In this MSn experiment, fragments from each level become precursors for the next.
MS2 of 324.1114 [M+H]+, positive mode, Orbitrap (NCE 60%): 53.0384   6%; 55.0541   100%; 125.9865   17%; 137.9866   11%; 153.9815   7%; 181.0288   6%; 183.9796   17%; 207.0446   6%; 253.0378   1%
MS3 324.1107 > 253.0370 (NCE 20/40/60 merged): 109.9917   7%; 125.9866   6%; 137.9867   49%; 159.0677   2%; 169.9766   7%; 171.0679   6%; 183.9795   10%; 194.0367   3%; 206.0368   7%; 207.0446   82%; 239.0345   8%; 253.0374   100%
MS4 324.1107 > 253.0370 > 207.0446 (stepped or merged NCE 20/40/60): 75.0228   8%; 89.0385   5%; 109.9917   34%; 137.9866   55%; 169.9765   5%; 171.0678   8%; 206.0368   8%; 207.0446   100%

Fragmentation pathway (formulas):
C15H19ClN3O3+ -(C4H9N)-> C11H10ClN2O3+ -(NO2)-> C11H10ClNO+
formula	C15H18ClN3O3
smiles	O=C(c1ccc([N+](=O)[O-])cc1Cl)N1CCN(CC2CC2)CC1
